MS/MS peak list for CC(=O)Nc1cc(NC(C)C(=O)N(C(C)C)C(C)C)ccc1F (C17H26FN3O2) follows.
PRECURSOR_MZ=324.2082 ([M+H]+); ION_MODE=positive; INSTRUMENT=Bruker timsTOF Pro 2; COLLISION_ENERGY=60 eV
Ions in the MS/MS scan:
106.065 12 C7H8N+
109.045 11 C7H6F+
110.040 9 C6H5FN+
111.048 87 C6H6FN+
116.050 6 C8H6N+
125.051 6 C6H6FN2+
126.063 7
132.069 3 C8H8N2+
133.077 22 C8H9N2+
135.048 3 C8H6FN+
136.056 17 C8H7FN+
151.067 3 C8H8FN2+
152.074 5 C8H9FN2+
153.083 100 C8H10FN2+
154.082 13
195.094 10 C10H12FN2O+
Collision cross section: 174.6
